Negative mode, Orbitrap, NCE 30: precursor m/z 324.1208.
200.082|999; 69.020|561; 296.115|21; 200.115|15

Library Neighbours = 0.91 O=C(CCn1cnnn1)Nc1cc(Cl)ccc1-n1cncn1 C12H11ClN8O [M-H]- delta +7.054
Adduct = [M-H]-
Candidate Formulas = C15H15N7O2 (-2.0 ppm), C13H24ClNO6 (-3.5 ppm), C10H18F3N7S (-4.8 ppm); 25 CHNOPSFCl formulas within 5 ppm
Formula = C15H15N7O2
Fragments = 200.082 C11H10N3O-, 69.020 CHN4-
Smiles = Cn1ccnc1C(=O)c1ccc(NC(=O)CCn2cnnn2)cc1
